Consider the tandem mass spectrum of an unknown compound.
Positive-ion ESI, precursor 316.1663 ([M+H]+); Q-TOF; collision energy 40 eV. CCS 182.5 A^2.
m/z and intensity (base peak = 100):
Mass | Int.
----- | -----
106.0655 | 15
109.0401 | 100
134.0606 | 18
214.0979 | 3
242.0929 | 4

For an [M+H]+ ion, the uncharged species has mass 316.1663 - 1.0073 = 315.1590 Da.
34 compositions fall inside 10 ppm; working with C17H21N3O3 (+2.3 ppm; RDBE 9).
Diagnostic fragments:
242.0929 C13H12N3O2+, loss of C4H10O
134.0606 C8H8NO+, loss of C9H14N2O2
109.0401 C5H5N2O+, loss of C12H17NO2
106.0655 C7H8N+, loss of C10H14N2O3
Substructures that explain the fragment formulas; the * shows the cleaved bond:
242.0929 *C(=O)c1cc(NC(=O)c2cc(C)n(*)n2)ccc1C
109.0401 *C(=O)c1cc(C)n(*)n1
106.0655 *Nc1ccc(C)c(*)c1
Output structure c1c(NC(=O)c2cc(C)n(C(C)(C)C)n2)ccc(C)c1C(=O)O, formula C17H21N3O3.
